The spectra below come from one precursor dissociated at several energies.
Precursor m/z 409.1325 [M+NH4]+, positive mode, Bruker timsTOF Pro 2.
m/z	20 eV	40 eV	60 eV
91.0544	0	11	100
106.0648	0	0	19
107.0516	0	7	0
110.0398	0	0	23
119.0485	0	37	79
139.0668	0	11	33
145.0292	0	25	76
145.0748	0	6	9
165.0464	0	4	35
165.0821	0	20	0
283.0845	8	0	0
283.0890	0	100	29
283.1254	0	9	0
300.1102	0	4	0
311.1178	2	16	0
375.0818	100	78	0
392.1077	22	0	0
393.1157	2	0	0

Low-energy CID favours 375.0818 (C18H16FN2O4S+), whereas high-energy CID favours 91.0544 (C7H7+).
Q: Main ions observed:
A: 392.1077 C18H19FN3O4S+, 375.0818 C18H16FN2O4S+, 283.0890 C16H15N2OS+, 165.0821 C9H10FN2+, 165.0464 C8H6FN2O+, 139.0668 C7H8FN2+, 119.0485 C8H7O+, 110.0398 C6H5FN+
Q: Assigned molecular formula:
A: C18H18FN3O4S
Q: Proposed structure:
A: NC(=O)c1ccc(CC(=O)Nc2cc(N3CCCS3(=O)=O)ccc2F)cc1
